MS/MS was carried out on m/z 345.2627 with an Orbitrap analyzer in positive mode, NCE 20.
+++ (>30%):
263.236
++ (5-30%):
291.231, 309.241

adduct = [M+H]+
formula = C19H36O5
fragments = 309.241 C19H33O3+; 291.231 C19H31O2+; 263.236 C18H31O+
neutral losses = H4O2 (two waters) to 309.241
name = bempedoic acid
smiles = CC(C)(CCCCCC(O)CCCCCC(C)(C)C(=O)O)C(=O)O
